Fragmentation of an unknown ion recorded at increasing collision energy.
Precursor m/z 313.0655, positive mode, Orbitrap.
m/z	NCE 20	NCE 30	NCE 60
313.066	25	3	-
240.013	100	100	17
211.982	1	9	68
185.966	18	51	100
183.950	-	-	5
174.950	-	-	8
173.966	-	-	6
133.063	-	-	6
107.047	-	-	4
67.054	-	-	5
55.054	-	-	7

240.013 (C9H11BrN3+) dominates at low energy and 185.966 (C5H5BrN3+) at high energy.
1. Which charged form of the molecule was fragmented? [M+H]+
2. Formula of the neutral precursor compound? C12H17BrN4O
3. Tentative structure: CC(=O)N(C)C1CCN(c2ncc(Br)cn2)CC1
4. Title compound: N-[1-(5-bromopyrimidin-2-yl)piperidin-4-yl]-N-methylacetamide
